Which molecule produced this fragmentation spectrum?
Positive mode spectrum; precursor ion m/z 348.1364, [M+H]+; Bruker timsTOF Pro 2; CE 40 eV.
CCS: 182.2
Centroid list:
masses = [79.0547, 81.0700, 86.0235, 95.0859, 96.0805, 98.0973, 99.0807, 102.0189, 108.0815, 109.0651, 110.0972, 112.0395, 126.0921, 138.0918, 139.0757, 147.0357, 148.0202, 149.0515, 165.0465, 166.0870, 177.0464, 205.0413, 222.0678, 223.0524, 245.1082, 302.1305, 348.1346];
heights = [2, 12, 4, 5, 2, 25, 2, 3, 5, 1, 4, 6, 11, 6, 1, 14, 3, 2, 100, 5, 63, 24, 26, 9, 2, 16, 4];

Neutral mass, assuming [M+H]+: 348.1364 - 1.0073 = 347.1291 Da.
formula_candidates=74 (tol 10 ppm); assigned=C17H18FN3O4; error=+2.8 ppm; rdbe=10
Peak-by-peak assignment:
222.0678 C10H9FN3O2+, loss of C7H10O2
205.0413 C10H6FN2O2+, loss of C7H13NO2
177.0464 C9H6FN2O+, loss of C8H13NO3
165.0465 C8H6FN2O+, loss of C9H13NO3
98.0973 C6H12N+, loss of C11H7FN2O4
The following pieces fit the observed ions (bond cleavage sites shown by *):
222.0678 *NC(=O)Cn1cnc2ccc(F)cc2c1=O
205.0413 *C(=O)Cn1cnc2ccc(F)cc2c1=O
177.0464 *Cn1cnc2ccc(F)cc2c1=O
165.0465 *n1cnc2ccc(F)cc2c1=O
Confirmed: O=C(Cn1cnc2ccc(F)cc2c1=O)NC1(C(=O)O)CCCCC1 (C17H18FN3O4).
